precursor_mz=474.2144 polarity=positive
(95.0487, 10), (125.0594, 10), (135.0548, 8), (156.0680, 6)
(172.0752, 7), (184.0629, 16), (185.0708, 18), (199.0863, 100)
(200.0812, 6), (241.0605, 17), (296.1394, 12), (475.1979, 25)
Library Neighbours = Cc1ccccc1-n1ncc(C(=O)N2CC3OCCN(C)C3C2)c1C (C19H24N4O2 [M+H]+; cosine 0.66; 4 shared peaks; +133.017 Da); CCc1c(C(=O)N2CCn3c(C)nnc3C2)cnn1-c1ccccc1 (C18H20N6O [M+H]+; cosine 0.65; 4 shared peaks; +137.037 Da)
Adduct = [M+H]+
Formula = C26H27N5O4
Fragments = 241.0605 C13H9N2O3+; 200.0812 C11H10N3O+; 199.0863 C12H11N2O+; 185.0708 C11H9N2O+; 172.0752 C11H10NO+; 156.0680 C10H8N2+; 135.0548 C7H7N2O+; 95.0487 C6H7O+
Smiles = COc1ccc(-n2nc(C(N)=O)c3c2C(=O)N(c2ccc(N4C(=O)CCCC4C)cc2)CC3)cc1
Instrument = Orbitrap ID-X
Collision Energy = NCE 60%
